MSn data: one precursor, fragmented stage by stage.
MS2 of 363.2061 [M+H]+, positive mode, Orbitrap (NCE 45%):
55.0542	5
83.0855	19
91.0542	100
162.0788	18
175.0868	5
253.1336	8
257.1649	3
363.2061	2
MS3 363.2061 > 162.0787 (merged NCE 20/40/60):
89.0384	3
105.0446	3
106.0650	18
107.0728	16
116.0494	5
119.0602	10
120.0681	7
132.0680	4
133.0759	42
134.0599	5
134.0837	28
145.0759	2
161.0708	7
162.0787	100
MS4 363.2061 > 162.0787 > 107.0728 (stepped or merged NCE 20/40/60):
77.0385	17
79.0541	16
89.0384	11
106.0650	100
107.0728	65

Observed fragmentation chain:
C23H27N2O2+ -(C14H17O)-> C9H10N2O+ -(C2HNO)-> C7H9N+
{"formula": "C23H26N2O2", "smiles": "c12ccc(NC(=O)C3CCCCC3)cc1CCC(=O)N2Cc1ccccc1"}
